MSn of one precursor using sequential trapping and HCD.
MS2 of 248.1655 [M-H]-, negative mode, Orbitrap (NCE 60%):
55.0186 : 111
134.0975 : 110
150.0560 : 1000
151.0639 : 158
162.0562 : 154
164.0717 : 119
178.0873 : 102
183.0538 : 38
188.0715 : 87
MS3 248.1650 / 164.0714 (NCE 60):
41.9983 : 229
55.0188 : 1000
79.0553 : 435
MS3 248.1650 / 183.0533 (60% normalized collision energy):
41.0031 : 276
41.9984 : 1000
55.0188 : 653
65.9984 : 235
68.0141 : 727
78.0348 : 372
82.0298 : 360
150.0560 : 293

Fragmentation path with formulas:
C15H22NO2-, minus C6H12 gives C9H10NO2-
{"formula": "C15H23NO2", "smiles": "CCCCc1c(CC=C(C)C)[nH]c(O)c(C)c1=O"}
